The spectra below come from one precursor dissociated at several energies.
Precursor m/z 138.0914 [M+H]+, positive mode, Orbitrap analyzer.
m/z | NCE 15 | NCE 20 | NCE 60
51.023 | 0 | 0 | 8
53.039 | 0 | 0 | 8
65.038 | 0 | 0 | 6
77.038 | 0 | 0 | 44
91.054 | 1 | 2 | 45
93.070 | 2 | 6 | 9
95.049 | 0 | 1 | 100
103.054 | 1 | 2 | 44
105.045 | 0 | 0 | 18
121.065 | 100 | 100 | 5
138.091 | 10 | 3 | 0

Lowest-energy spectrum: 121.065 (C8H9O+) on top. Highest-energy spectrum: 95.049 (C6H7O+) on top.
Which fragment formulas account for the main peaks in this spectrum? 121.065 C8H9O+; 103.054 C8H7+; 95.049 C6H7O+; 91.054 C7H7+; 77.038 C6H5+. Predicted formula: C8H11NO. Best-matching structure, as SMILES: C(N)Cc1cccc(O)c1. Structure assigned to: m-Tyramine.
